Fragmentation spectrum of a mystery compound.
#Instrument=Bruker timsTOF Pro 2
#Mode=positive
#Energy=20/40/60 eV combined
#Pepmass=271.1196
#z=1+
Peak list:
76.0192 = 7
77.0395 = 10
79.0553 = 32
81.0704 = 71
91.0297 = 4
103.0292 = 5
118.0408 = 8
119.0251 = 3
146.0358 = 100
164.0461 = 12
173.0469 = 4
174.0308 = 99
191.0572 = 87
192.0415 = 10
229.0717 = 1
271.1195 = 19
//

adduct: [M+H]+
formula: C14H14N4O2
smiles: O=C(NC1CC2CC2C1)c1cc2c(=O)[nH]cnc2cn1
